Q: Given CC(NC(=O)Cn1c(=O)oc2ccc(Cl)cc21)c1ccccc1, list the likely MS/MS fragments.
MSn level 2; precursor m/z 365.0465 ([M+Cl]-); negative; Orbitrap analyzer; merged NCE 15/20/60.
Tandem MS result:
        mz  abundance
   82.0292        399
  154.0056        937
  182.0003        313
  329.0701       1000
